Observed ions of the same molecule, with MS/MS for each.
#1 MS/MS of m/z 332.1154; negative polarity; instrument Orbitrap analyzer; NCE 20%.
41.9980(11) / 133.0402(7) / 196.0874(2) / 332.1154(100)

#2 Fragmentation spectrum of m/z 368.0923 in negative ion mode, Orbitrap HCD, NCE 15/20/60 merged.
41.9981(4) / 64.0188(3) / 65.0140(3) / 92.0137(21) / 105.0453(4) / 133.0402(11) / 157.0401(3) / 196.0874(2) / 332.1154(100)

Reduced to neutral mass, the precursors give 333.1227 from 332.1154 as [M-H]-; 333.1229 from 368.0923 as [M+Cl]-.
formula	C18H15N5O2
fragments	from the [M-H]- precursor, 133.0402 C7H5N2O-, 41.9980 CNO-
smiles	c1(NC(=O)c2cc(-c3ccoc3)n[nH]2)cccc(-n2ccc(C)n2)c1
